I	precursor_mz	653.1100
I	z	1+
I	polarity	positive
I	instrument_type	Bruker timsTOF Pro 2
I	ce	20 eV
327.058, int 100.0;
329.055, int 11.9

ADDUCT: [2M+H]+
FORMULA: C12H14N4O3S2
FRAGMENTS: 327.058 C12H15N4O3S2+
